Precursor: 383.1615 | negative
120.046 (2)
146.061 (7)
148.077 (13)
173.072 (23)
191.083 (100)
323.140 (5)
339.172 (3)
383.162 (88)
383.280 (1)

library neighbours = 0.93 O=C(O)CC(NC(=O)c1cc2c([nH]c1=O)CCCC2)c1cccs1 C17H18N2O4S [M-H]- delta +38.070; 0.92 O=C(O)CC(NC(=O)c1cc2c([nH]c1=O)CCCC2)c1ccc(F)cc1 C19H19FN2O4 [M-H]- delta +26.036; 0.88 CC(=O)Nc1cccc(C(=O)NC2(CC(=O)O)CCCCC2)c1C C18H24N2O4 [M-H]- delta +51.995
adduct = [M-H]-
formula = C21H24N2O5
smiles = c1c(OC)cccc1C(C)(CC(=O)O)NC(=O)c1cc2c([nH]c1=O)CCCC2
instrument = Bruker timsTOF Pro 2
collision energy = stepped 20/40/60 eV
ccs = 197.4
